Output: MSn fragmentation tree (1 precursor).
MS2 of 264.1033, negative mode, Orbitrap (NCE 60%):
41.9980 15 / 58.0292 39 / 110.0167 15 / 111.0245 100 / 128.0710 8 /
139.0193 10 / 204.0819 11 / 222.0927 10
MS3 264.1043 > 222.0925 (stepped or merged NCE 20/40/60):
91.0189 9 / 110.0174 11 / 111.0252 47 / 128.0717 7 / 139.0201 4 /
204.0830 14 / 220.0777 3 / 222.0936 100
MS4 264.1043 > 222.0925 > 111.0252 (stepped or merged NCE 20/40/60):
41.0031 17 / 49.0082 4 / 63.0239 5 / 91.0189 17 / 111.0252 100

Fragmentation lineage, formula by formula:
C14H15FNO3- -(C2H2O)-> C12H13FNO2- -(C6H9NO)-> C6H4FO-
{"adduct": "[M-H]-", "formula": "C14H16FNO3", "smiles": "CC(=O)N1CCC(C(=O)c2cc(F)ccc2O)CC1"}
